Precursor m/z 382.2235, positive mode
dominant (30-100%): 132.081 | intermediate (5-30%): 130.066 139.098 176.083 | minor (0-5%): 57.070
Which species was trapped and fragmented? [M+H]+. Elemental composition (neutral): C21H27N5O2. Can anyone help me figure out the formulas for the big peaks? 139.098 C6H11N4+; 132.081 C9H10N+; 130.066 C9H8N+; 57.070 C4H9+. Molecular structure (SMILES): Cc1nnc2n1CCN(C(=O)C1Cc3ccccc3CN1C(=O)CC(C)C)C2. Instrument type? Orbitrap ID-X. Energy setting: NCE 60.
